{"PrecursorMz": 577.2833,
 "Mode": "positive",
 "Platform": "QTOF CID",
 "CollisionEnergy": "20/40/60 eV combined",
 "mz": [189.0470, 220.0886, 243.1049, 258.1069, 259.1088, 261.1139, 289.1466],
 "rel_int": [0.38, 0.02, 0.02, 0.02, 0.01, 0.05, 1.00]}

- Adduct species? [2M+H]+
- neutral_monoisotopic_mass: 288.1386
- What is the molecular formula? C15H17FN4O
- Annotated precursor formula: C30H35F2N8O2+
